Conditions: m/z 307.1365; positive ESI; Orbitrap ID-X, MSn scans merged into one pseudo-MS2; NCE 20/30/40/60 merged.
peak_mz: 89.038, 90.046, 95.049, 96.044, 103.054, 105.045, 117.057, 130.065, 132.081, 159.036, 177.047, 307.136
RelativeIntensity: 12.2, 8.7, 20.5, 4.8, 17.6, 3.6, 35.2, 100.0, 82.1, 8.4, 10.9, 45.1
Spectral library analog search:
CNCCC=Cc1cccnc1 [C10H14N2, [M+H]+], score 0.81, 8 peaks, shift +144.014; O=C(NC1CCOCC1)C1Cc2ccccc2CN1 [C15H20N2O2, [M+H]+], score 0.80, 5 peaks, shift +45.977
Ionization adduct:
[M+H]+
Elemental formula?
C15H16F2N4O
Identify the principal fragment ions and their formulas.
159.036 C6H5F2N2O+; 132.081 C9H10N+; 130.065 C9H8N+; 103.054 C8H7+; 89.038 C7H5+
What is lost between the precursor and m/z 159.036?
C9H12N2
Compound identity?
N-[cyclopropyl(pyridin-3-yl)methyl]-5-(difluoromethyl)-1-methyl-1H-pyrazole-3-carboxamide
Compound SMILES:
n1(C)nc(C(=O)NC(c2cccnc2)C2CC2)cc1C(F)F
